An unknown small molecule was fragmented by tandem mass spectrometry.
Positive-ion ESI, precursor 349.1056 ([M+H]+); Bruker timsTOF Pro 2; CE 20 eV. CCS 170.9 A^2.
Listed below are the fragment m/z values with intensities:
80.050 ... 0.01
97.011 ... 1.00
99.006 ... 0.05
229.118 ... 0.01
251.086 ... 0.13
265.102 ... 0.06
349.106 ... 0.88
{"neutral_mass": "348.0978", "precursor_ion": "C14H22FN2O3S2+", "fragments": "265.102 C10H18FN2O3S+; 251.086 C9H16FN2O3S+; 97.011 C5H5S+", "formula": "C14H21FN2O3S2", "rdbe": "5", "groups": "amide; tertiary amine; pyrrolidine; thiophene", "smiles": "CN(CC1CC(F)CN1Cc1cccs1)C(=O)CS(C)(=O)=O"}
